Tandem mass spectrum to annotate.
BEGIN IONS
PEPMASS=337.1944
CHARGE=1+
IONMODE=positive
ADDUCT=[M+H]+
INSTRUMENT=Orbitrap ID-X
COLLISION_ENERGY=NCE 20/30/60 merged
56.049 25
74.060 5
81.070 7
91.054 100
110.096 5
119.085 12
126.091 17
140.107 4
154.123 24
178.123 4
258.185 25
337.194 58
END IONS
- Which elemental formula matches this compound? C18H28N2O2S
- What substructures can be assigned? tertiary amine; benzene ring; morpholine
- Can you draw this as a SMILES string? CN=S1(=O)CCC2(CC1)CN(CC(C)c1ccccc1)CCO2
